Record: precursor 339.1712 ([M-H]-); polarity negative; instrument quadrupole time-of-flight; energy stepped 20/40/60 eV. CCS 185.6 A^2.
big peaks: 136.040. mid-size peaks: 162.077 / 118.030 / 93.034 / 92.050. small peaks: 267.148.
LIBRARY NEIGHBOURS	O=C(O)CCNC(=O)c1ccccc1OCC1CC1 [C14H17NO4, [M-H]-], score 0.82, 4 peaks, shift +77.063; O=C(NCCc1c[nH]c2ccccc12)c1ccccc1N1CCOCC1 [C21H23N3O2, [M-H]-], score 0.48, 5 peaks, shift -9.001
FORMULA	C20H24N2O3
FRAGMENTS	136.040 C7H6NO2-, 118.030 C7H4NO-, 93.034 C6H5O-
SMILES	CC(CCc1ccccc1)NC(=O)C(C)Oc1ccc(C(N)=O)cc1
